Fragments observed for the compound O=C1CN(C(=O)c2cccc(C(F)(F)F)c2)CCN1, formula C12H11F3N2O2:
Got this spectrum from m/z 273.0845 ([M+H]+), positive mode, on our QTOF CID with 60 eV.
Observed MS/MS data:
m/e, intensity, ion
75.023, 2, C6H3+
95.030, 9, 
125.020, 5, C7H3F2+
145.026, 100, C7H4F3+
173.024, 17, 
CCS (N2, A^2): 160.1
